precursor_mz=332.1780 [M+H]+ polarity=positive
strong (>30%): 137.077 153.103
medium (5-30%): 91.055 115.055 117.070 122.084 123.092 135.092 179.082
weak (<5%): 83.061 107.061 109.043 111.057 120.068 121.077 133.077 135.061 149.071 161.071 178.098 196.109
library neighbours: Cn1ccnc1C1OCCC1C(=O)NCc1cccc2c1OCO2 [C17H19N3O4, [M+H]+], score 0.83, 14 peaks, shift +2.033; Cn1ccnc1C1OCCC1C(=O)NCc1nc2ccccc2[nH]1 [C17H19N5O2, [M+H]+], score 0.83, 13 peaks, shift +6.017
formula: C18H22FN3O2
fragments: 179.082 C9H11N2O2+; 137.077 C9H10F+; 117.070 C9H9+
diagnostic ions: 109.043 = fluorobenzyl
smiles: Cc1cc(F)ccc1C(C)NC(=O)C1CCOC1c1nccn1C
instrument: Bruker timsTOF Pro 2
collision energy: 40 eV
ccs: 180.3
